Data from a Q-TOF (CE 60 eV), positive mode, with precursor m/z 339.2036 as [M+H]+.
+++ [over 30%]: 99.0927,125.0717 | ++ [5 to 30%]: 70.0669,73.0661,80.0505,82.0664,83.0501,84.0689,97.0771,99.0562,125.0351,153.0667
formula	C16H26N4O4
smiles	COC(C)(C)CC(=O)N1CCN(CC(=O)Nc2cc(C)on2)CC1
